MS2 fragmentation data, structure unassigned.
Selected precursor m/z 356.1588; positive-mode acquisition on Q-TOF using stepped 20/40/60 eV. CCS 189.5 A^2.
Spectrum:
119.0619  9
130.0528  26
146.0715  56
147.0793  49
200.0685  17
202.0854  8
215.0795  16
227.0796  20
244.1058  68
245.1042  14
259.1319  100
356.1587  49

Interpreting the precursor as [M+H]+ gives M = 356.1588 - 1.0073, i.e. 355.1515 Da.
59 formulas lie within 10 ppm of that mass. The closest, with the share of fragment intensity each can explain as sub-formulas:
C17H20F3N3O2 +2.1 ppm, 100%
C15H17N9O2 +2.8 ppm, 100%
C17H23F2N3OS -4.1 ppm, 98%
C15H25N5OS2 +4.1 ppm, 100%
C19H21N3O4 -4.7 ppm, 100%
Fragments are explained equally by C17H20F3N3O2 and C15H17N9O2; identified formula C17H20F3N3O2 (+2.1 ppm, RDBE 8).
Fragment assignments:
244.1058 C11H13F3N3+, loss of C6H8O2
200.0685 C10H9F3N+, loss of C7H12N2O2
146.0715 C8H8N3+, loss of C9H13F3O2
130.0528 C8H6N2+, loss of C9H15F3NO2
Likely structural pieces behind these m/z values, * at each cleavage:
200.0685 *CNc1ccc(CCC(F)(F)F)cc1
Here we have N-{[5-(oxan-4-yl)-1,2,4-oxadiazol-3-yl]methyl}-4-(3,3,3-trifluoropropyl)aniline, C17H20F3N3O2, whose SMILES is FC(F)(F)CCc1ccc(NCc2noc(C3CCOCC3)n2)cc1.
